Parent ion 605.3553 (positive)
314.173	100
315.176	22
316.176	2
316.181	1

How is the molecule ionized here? [2M+Na]+. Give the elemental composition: C17H25NO3. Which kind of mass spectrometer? Bruker timsTOF Pro 2. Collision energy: 20 eV. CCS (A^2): 241.6.
